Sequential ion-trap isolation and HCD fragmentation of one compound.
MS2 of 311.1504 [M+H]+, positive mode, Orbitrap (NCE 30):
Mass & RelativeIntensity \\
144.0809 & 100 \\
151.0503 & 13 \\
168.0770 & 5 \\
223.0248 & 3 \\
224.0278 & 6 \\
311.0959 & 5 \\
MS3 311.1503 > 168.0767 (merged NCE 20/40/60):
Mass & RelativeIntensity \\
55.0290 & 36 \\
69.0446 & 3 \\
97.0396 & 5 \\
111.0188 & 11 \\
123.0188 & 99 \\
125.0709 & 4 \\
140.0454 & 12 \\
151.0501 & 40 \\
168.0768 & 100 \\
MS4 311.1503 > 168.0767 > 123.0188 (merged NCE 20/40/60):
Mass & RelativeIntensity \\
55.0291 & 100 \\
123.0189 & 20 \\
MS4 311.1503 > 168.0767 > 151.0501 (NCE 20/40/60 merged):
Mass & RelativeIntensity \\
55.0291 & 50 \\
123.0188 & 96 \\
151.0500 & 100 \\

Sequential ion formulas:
C17H19N4O2+ -(C10H9N)-> C7H10N3O2+ -(C2H7N)-> C5H3N2O2+
C17H19N4O2+ -(C10H9N)-> C7H10N3O2+ -(H3N)-> C7H7N2O2+
{"formula": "C17H18N4O2", "smiles": "Cc1cc2cc(CNC(=O)c3cnn4c3OCCC4)ccc2[nH]1"}
